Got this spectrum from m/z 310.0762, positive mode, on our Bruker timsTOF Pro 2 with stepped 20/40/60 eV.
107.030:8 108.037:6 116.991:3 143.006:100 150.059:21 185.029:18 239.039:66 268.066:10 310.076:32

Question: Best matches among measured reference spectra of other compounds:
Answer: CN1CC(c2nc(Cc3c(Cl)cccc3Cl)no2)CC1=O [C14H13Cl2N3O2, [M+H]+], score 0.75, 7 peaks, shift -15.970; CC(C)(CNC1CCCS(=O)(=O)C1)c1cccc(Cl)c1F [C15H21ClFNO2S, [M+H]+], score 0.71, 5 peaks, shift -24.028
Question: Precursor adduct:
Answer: [M+H]+
Question: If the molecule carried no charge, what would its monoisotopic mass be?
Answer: 309.0680
Question: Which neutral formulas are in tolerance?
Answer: C12H12FN5O2S (-2.1 ppm), C14H13ClFN3O2 (+2.9 ppm), C10H19Cl2F2NO3 (-6.7 ppm), C7H10ClF2N9O (+7.9 ppm), C12H21ClNO2PS (-9.7 ppm); 59 CHNOPSFCl formulas within 10 ppm
Question: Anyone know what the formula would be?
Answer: C14H13ClFN3O2
Question: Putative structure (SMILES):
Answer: c1(Cc2noc(C3CN(C(C)=O)C3)n2)cccc(Cl)c1F
